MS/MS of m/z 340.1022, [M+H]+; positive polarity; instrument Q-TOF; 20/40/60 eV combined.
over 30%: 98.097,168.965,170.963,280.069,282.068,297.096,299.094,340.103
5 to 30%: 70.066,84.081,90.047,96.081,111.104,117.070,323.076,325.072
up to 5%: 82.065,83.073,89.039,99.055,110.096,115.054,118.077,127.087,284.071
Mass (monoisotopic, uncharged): 339.0946. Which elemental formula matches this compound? C15H22BrN3O. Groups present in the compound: tertiary amine, urea, benzene ring, piperidine, aryl bromide. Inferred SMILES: C(N)(=O)NC1CCN(CCCc2ccccc2Br)CC1.
